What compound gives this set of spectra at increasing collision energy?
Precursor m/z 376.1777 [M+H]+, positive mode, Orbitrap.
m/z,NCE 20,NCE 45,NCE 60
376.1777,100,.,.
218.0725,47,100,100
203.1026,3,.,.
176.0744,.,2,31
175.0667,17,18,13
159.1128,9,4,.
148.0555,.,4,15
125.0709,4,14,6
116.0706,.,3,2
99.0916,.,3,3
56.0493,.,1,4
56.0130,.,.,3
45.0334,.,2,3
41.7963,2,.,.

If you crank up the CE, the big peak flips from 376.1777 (C18H23FN5O3+) to 218.0725 (C11H9FN3O+).
fragments	218.0725 C11H9FN3O+; 176.0744 C10H9FN2+; 175.0667 C10H8FN2+; 125.0709 C6H9N2O+
formula	C18H22FN5O3
smiles	N1(C(=O)COC)CCN(C(=O)NCc2ccc(-n3ccnc3)c(F)c2)CC1
